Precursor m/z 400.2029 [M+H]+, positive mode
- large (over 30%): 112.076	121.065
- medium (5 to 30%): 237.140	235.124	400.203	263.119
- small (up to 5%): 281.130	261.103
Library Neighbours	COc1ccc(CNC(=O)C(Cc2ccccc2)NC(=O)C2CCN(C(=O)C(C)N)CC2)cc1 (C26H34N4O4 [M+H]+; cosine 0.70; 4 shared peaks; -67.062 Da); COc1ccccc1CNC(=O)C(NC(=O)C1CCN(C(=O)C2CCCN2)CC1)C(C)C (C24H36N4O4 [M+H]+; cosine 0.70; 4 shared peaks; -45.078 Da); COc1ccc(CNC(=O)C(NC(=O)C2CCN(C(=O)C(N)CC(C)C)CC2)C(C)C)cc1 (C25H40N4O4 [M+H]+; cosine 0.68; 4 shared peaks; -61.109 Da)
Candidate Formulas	C22H26FN3O3 (-0.5 ppm), C25H25N3O2 (+2.4 ppm), C20H26ClN7 (+4.5 ppm), C19H33ClF3NS (-4.5 ppm), C12H27ClF5N7 (+4.9 ppm); 39 CHNOPSFCl formulas within 5 ppm
Formula	C22H26FN3O3
Fragments	263.119 C14H16FN2O2+; 261.103 C14H14FN2O2+; 237.140 C13H18FN2O+; 235.124 C13H16FN2O+; 121.065 C8H9O+; 112.076 C6H10NO+
Smiles	COc1cccc(CNC(=O)N2CCC(C(=O)NCc3ccc(F)cc3)CC2)c1
Instrument	Orbitrap ID-X
Collision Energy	20% (normalized)
